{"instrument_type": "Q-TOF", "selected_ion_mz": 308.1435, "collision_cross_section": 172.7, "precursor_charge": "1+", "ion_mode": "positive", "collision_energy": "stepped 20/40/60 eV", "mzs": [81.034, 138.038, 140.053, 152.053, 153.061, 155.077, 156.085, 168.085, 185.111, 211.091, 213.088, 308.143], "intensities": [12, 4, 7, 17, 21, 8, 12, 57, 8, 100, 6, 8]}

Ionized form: [M+H]+. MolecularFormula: C15H21N3O2S. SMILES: CC(C)(C)c1csc(CCNC(=O)NCc2ccco2)n1.
